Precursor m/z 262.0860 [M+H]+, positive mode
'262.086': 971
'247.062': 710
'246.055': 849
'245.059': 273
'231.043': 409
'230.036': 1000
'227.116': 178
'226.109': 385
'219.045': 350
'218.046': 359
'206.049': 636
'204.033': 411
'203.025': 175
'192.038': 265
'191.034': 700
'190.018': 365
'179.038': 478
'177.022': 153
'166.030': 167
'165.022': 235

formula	C12H12ClN5
neutral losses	CH3 (a methyl radical) to 247.062, H3N (ammonia) to 245.059, ClH (hydrogen chloride) to 226.109
smiles	n1c(-c2cnn(C)c2N)n(C)c2ccc(Cl)cc12
instrument	Bruker timsTOF Pro 2
collision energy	40 eV
ccs	157.2
